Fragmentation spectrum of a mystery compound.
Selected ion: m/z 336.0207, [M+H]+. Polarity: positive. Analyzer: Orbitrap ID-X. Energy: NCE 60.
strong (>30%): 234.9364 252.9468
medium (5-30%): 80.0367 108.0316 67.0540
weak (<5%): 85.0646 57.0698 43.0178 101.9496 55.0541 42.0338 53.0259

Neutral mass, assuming [M+H]+: 336.0207 - 1.0073 = 335.0134 Da.
Elemental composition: C10H14IN3O2, +1.0 ppm, RDBE 5.
Diagnostic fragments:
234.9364 C5H4IN2O+, loss of C5H11NO
108.0316 C5H4N2O+, loss of C5H11INO
85.0646 C5H9O+, loss of C5H6IN3O
80.0367 C4H4N2+, loss of C6H11INO2
67.0540 C5H7+, loss of C5H8IN3O2
57.0698 C4H9+, loss of C6H6IN3O2; butyl cation
43.0178 C2H3O+, loss of C8H12IN3O
Substructures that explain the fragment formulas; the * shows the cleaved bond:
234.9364 *C(=O)c1nn(C)cc1I
108.0316 *C(=O)c1nn(C)cc1*
85.0646 *CC1CCCO1
80.0367 *c1cn(C)nc1*
Solution: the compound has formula C10H14IN3O2 and SMILES Cn1cc(I)c(C(=O)NCC2CCCO2)n1.
